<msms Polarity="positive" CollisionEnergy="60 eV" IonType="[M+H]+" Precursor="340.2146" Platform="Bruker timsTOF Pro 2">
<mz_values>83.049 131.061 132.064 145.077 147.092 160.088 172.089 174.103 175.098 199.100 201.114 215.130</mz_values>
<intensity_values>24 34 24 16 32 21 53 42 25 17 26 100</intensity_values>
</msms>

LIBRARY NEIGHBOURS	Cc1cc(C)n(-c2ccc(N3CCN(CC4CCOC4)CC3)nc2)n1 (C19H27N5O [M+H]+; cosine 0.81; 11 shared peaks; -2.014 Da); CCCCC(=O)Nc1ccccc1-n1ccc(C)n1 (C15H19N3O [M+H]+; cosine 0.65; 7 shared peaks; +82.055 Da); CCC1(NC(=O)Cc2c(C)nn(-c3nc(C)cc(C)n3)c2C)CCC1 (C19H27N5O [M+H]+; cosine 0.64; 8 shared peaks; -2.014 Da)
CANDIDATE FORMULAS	C18H30ClN3O (-1.2 ppm), C16H34FNOS2 (+2.2 ppm), C19H25N5O (+4.2 ppm), C16H31F2NO2S (+8.7 ppm); 21 CHNOPSFCl formulas within 10 ppm
FORMULA	C19H25N5O
FRAGMENTS	215.130 C12H15N4+; 174.103 C10H12N3+; 172.089 C10H10N3+
SMILES	Cc1cc(C)n(-c2ccc(N3CCN(C(=O)C4CC4C)CC3)nc2)n1
